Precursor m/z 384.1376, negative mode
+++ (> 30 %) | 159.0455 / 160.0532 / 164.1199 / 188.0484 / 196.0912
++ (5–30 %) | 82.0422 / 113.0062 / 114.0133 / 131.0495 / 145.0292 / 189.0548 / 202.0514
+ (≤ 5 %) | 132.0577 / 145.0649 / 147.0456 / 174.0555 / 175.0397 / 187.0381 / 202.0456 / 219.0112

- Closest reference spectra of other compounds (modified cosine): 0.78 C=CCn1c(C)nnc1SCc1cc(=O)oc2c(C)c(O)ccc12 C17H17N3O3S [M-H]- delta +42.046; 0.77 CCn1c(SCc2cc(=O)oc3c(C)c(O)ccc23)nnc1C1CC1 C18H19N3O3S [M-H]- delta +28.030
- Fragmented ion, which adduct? [M-H]-
- Suggest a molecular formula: C20H23N3O3S
- Can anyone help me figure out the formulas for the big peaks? 196.0912 C9H14N3S-, 164.1199 C9H14N3-, 159.0455 C10H7O2-
- What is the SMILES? Cc1c(O)ccc2c(CSc3nnc(C)n3C3CCCCC3)cc(=O)oc12
- Instrument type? Bruker timsTOF Pro 2
- CE: 60 eV
- CCS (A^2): 185.1
